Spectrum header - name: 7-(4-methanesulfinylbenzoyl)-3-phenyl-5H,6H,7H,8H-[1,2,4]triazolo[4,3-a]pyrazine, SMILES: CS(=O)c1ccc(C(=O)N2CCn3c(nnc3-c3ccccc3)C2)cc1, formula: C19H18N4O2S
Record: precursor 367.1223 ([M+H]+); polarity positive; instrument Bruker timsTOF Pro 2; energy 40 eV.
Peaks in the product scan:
strong (>30%): 352.099 [C18H16N4O2S+] 151.994
medium (5-30%): 304.132 [C18H16N4O+] 123.998
weak (<5%): 199.099 [C11H11N4+] 167.017 [C8H7O2S+] 159.080 158.072 [C9H8N3+] 104.026 [C5H2N3+]
CCS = 195.7
